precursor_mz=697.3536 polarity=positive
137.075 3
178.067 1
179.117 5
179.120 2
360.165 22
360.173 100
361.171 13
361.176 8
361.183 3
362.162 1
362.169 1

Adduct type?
[2M+Na]+
Determine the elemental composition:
C17H27N3O2S
Report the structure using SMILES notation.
Cc1ccc(CC(C)NC(=O)NCCC(=O)NC2CCCC2)s1
MS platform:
Bruker timsTOF Pro 2
Energy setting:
60 eV
CCS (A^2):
265.0
